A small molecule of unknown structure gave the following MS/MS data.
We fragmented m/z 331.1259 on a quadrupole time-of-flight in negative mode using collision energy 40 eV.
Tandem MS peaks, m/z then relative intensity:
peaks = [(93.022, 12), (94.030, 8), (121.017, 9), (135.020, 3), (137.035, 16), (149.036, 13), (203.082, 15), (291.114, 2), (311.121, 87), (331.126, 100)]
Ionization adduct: [M-H]-
Anyone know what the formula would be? C18H18F2N2O2
Which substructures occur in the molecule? amide; phenol; benzene ring; pyridine; piperidine; aryl fluoride
Inferred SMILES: O=C(c1ccc(O)nc1)N1CCC(C(F)c2ccccc2F)CC1
